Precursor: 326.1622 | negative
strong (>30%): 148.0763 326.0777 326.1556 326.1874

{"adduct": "[M-H]-", "formula": "C17H21N5O2", "rdbe": "10", "smiles": "O=C(NCc1nnc2n1CCCC2)C1NCCOc2ccccc21", "instrument": "Orbitrap ID-X", "collision_energy": "20% (normalized)"}
